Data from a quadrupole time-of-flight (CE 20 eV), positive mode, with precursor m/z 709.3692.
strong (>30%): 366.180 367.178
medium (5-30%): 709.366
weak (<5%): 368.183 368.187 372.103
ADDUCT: [2M+Na]+
FORMULA: C19H25N3O3
PRECURSOR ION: C38H50N6NaO6+
RDBE: 9
